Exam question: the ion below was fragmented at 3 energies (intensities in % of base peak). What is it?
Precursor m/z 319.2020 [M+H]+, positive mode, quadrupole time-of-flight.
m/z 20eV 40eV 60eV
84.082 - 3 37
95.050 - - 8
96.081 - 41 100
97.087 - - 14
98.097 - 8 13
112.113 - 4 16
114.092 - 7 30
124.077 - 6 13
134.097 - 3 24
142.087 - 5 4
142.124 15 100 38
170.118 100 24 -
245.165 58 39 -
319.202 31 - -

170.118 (C9H16NO2+) dominates at low energy and 96.081 (C6H10N+) at high energy.
Question: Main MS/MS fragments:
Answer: 245.165 C15H21N2O+, 170.118 C9H16NO2+, 142.124 C8H16NO+, 134.097 C9H12N+, 124.077 C7H10NO+, 114.092 C6H12NO+, 112.113 C7H14N+, 98.097 C6H12N+
Question: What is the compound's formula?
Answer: C18H26N2O3
Question: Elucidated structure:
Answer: Cc1cc(C)cc(NC(=O)CN2CCCC2(C)C(=O)OCC)c1
